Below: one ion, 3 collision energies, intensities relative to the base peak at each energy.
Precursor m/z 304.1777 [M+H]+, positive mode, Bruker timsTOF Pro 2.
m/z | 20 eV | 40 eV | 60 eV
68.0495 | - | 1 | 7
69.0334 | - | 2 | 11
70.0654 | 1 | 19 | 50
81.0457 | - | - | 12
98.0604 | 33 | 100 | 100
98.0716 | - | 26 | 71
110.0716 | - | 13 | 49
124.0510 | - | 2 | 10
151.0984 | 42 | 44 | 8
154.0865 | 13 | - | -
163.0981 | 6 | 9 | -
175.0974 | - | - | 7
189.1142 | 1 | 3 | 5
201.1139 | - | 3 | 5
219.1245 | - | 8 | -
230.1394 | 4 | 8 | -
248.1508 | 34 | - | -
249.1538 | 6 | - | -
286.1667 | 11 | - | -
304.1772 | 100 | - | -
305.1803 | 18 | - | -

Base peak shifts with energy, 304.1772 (C15H22N5O2+) first, then 98.0604 (C5H8NO+) at the top of the ramp.
Formula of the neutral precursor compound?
C15H21N5O2
Identify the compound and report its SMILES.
CCC(=O)N1CCC(C(=O)Nc2cc(C)n(CCC#N)n2)C1
